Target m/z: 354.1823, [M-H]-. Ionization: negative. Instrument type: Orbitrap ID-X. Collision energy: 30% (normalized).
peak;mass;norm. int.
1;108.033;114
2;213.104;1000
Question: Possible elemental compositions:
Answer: C20H25N3O3 (0.0 ppm), C17H29ClF3NO (+1.7 ppm), C17H26FN3O4 (-3.3 ppm), C17H32ClF2NS (-4.6 ppm); 21 CHNOPSFCl formulas within 5 ppm
Question: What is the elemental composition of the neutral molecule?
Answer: C20H25N3O3
Question: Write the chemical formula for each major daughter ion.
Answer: 213.104 C13H13N2O-; 108.033 C5H4N2O-
Question: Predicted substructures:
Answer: urea; benzene ring; pyridine
Question: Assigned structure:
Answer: Cc1cccc(Oc2ccc(NC(=O)NC3(C)CCOCC3)cn2)c1C
